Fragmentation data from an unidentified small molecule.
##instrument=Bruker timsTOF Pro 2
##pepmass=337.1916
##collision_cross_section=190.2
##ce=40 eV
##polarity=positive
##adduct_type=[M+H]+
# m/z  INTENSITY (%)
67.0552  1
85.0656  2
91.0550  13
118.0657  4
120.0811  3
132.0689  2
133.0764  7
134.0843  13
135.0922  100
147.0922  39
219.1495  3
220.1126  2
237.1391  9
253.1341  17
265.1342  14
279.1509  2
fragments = 253.1341 C16H17N2O+; 147.0922 C9H11N2+; 135.0922 C8H11N2+
formula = C21H24N2O2
rdbe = 11
groups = amide; aniline nitrogen; benzene ring
smiles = O=C(Cc1ccccc1)N1CCc2ccc(NC3CCOCC3)cc21
